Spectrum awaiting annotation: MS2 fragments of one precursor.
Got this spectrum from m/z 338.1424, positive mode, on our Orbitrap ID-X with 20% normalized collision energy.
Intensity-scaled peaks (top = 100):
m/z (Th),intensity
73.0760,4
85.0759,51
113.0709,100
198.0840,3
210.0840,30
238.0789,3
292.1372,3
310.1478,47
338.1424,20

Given [M+H]+, one obtains M = 338.1424 - 1.0073 = 337.1351 Da.
24 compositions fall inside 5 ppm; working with C15H17F2N5O2 (+0.3 ppm; RDBE 9).
Taking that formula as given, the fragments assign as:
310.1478 C14H18F2N5O+, loss of carbon monoxide (CO)
210.0840 C10H10F2N3+, loss of C5H8N2O2
113.0709 C5H9N2O+, loss of C10H9F2N3O
85.0759 C4H9N2+, loss of C11H9F2N3O2
73.0760 C3H9N2+, loss of C12H9F2N3O2
Final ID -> O=C1CN(CC(=O)Nc2nn(CC(F)F)c3ccccc23)CCN1 | C15H17F2N5O2
